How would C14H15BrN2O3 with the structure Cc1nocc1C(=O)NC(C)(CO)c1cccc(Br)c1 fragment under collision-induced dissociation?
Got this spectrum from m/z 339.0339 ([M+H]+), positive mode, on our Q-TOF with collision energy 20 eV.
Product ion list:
212.9914	100	C9H10BrO+
127.0511	74	C5H7N2O2+
91.0550	15
110.0247	7	C5H4NO2+
82.0297	4	C4H4NO+
339.0347	3	C14H16BrN2O3+
212.0081	3	C9H11BrN+
134.0733	3	C9H10O+
321.0242	2	C14H14BrN2O2+
